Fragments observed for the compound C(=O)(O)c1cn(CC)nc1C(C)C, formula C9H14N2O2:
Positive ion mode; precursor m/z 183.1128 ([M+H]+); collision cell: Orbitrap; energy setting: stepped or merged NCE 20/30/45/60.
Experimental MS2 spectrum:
```text
41.038(5)
42.034(4)
43.054(3)
69.044(20)
95.024(10)
97.076(18)
113.034(7)
123.055(6)
139.123(2)
141.065(33)
155.081(8)
183.113(100)
```
